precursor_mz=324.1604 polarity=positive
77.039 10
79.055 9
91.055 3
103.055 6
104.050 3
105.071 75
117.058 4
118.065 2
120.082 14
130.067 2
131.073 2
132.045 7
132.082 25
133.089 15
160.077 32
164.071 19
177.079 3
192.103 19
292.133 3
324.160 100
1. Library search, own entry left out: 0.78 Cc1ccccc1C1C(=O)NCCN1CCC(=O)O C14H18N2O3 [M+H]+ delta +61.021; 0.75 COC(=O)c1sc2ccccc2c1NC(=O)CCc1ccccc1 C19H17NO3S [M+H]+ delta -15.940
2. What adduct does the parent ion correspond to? [M+H]+
3. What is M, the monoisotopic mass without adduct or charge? 323.1521
4. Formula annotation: C20H21NO3
5. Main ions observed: 160.077 C10H10NO+, 132.082 C9H10N+, 105.071 C8H9+
6. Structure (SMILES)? N1(C(=O)Cc2ccc(C)cc2)CCCc2c(C(=O)OC)cccc21
7. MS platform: Bruker timsTOF Pro 2
8. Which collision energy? stepped 20/40/60 eV
9. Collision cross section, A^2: 180.4
